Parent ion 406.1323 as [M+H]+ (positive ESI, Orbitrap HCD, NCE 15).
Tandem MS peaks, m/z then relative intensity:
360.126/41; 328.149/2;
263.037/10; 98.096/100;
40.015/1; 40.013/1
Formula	C20H23NO6S
Smiles	S(=O)(=O)(NC1(C(=O)O)CCCCC1)c1ccc(Oc2ccccc2OC)cc1
